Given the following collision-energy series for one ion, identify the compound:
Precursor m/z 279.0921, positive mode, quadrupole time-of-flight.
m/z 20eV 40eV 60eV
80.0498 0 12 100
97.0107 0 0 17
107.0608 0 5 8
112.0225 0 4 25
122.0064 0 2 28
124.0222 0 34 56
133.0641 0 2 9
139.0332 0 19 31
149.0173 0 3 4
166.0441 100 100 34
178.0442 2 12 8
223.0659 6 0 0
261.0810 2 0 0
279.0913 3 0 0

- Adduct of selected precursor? [M+H]+
- Major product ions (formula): 178.0442 C8H8N3S+; 166.0441 C7H8N3S+
- Predicted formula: C12H14N4O2S
- Canonical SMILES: c1(-c2ccc[nH]2)csc(NC(=O)CNC(=O)CC)n1
